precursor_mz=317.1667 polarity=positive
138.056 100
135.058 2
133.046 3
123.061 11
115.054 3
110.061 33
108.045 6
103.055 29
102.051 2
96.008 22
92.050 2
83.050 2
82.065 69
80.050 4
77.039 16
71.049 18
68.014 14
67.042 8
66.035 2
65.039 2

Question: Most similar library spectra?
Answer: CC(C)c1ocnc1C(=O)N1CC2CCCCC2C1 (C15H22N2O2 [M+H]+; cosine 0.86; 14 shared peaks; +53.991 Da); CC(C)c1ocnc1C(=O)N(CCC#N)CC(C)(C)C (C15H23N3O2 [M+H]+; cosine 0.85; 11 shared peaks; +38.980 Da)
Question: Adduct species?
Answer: [M+H]+
Question: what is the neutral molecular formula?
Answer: C18H21FN2O2
Question: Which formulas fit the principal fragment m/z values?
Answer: 138.056 C7H8NO2+, 96.008 C4H2NO2+, 82.065 C5H8N+
Question: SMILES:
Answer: CC(C)c1ocnc1C(=O)N(CCc1cccc(F)c1)C1CC1
Question: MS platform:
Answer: Bruker timsTOF Pro 2
Question: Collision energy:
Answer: 60 eV
Question: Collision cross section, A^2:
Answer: 168.8
